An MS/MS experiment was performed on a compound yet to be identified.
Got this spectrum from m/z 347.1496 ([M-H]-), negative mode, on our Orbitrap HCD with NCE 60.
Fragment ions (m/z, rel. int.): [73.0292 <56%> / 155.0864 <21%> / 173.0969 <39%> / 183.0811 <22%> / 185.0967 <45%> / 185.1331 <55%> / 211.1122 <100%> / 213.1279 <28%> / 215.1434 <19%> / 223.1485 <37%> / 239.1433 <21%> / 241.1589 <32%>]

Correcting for [M-H]-, the parent compound comes out at 347.1496 + 1.0073 = 348.1569 Da.
Searched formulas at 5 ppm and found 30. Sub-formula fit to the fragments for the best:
C19H24O6 -1.2 ppm, 100%
C10H26FN4O6P -1.5 ppm, 100%
C20H25FO2S +2.7 ppm, 100%
Tie-break: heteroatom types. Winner C19H24O6 (-1.2 ppm, RDBE 8); runner-up C20H25FO2S needs more element kinds.
Fragment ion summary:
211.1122 C15H15O-, loss of C4H8O5
185.1331 C14H17-, loss of C5H6O6
185.0967 C13H13O-, loss of C6H10O5
173.0969 C12H13O-, loss of C7H10O5
73.0292 C3H5O2-, loss of C16H18O4
Q: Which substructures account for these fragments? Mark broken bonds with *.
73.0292 *C(O)CC(*)O
Assigned: Gibberellin A54 / C19H24O6 / C=C1CC23CC1CCC2C12OC(=O)C(C)(C(O)CC1O)C2C3C(=O)O
